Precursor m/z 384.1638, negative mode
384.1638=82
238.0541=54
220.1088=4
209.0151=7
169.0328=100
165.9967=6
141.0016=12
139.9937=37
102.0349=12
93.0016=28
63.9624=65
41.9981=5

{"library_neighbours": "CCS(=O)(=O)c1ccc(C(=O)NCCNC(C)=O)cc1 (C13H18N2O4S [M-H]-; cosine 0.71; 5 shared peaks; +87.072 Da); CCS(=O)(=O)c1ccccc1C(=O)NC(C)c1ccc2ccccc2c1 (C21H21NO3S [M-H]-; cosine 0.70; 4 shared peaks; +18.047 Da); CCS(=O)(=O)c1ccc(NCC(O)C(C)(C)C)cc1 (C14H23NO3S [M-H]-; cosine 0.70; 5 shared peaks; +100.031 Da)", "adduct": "[M-H]-", "candidate_formulas": "C22H27NO3S (-0.2 ppm), C15H33ClN3O2PS (-2.3 ppm), C15H21F6N5 (+2.5 ppm), C15H24FN7O2S (+3.8 ppm); 36 CHNOPSFCl formulas within 5 ppm", "formula": "C22H27NO3S", "fragments": "238.0541 C11H12NO3S-; 169.0328 C8H9O2S-; 139.9937 C6H4O2S-; 93.0016 C2H5O2S-; 63.9624 O2S-", "rdbe": "10", "smiles": "c1cc(C)cc(C2(C(=O)NC(C)c3ccc(S(=O)(=O)CC)cc3)CCC2)c1", "instrument": "Orbitrap ID-X, MSn scans merged into one pseudo-MS2", "collision_energy": "stepped or merged NCE 20/30/40/60"}
